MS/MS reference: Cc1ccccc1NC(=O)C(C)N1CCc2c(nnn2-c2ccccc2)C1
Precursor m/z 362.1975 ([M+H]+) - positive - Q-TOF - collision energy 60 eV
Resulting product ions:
MZ=77.0396|INT=12 [C6H5+]
MZ=91.0549|INT=22 [C7H7+]
MZ=118.0657|INT=8 [C8H8N+]
MZ=119.0734|INT=8 [C8H9N+]
MZ=120.0814|INT=100 [C8H10N+]
MZ=128.0558|INT=12
MZ=130.0660|INT=12 [C9H8N+]
MZ=134.0971|INT=11 [C9H12N+]
MZ=143.0738|INT=10 [C10H9N+]
MZ=144.0815|INT=17 [C10H10N+]
MZ=156.0814|INT=9
MZ=171.0924|INT=16 [C11H11N2+]
Collision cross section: 191.5
